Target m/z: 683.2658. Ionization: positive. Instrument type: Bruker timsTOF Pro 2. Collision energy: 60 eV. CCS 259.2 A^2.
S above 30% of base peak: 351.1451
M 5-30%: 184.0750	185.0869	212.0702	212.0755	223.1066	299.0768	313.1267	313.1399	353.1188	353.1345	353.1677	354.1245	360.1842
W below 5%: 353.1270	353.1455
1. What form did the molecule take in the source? [2M+Na]+
2. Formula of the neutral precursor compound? C18H19FN2O3
3. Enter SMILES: COc1ccc(-c2cncc(C(=O)N3CC(F)CC3CO)c2)cc1
